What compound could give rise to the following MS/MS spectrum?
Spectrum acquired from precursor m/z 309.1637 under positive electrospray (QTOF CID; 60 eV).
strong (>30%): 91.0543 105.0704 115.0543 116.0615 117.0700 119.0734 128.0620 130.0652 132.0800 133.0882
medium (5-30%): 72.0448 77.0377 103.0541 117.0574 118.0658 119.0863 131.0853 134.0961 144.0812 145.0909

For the [M+H]+ case the neutral comes to 309.1637 - 1.0073 = 308.1564 Da.
Accurate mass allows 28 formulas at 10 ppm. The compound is C16H24N2O2S (+1.9 ppm, 6 rings plus double bonds).
Working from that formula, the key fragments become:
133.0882 C9H11N+, loss of C7H14NO2S
130.0652 C9H8N+, loss of C7H17NO2S
117.0700 C9H9+, loss of C7H16N2O2S
116.0615 C9H8+, loss of C7H17N2O2S
115.0543 C9H7+, loss of C7H18N2O2S
105.0704 C8H9+, loss of C8H16N2O2S
91.0543 C7H7+, loss of C9H18N2O2S; benzyl/tropylium
All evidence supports C16H24N2O2S with the connectivity CSCCC(N)C(=O)N1CCOC(c2ccccc2C)C1.
